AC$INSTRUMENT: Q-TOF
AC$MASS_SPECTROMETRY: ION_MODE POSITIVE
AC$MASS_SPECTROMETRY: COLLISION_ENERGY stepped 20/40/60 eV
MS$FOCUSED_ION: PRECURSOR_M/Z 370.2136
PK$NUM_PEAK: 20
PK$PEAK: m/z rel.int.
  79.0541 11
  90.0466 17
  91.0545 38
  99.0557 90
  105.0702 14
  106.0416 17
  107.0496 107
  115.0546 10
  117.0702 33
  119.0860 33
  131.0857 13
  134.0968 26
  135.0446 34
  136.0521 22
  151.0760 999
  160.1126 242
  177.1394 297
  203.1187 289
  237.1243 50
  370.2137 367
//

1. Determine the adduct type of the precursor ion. [M+H]+
2. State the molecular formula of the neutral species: C21H27N3O3
3. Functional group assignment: methoxy; tertiary amine; urea; benzene ring
4. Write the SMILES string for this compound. COc1ccc(CNC(=O)NCCN2CCc3ccccc3C2)cc1OC
5. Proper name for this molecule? 3-[(3,4-dimethoxyphenyl)methyl]-1-[2-(1,2,3,4-tetrahydroisoquinolin-2-yl)ethyl]urea
